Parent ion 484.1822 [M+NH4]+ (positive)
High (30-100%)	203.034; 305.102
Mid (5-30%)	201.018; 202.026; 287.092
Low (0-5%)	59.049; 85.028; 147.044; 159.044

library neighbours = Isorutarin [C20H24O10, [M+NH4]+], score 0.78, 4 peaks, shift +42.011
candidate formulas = C14H32FN4O6PS2 (-0.3 ppm), C23H22N4O7 (-1.0 ppm), C22H17F3N8O (+1.4 ppm), C22H26O11 (+1.9 ppm); 162 CHNOPSFCl formulas within 5 ppm
formula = C22H26O11
fragments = 305.102 C16H17O6+; 287.092 C16H15O5+; 203.034 C11H7O4+; 202.026 C11H6O4+; 201.018 C11H5O4+
rdbe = 10
class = Phenylpropanoids and polyketides > Coumarins and derivatives > Furanocoumarins
smiles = CC(C)(OC1OC(CO)C(O)C(O)C1O)C(O)COc1c2ccoc2cc2oc(=O)ccc12
instrument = Orbitrap ID-X
collision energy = stepped or merged NCE 15/20/60
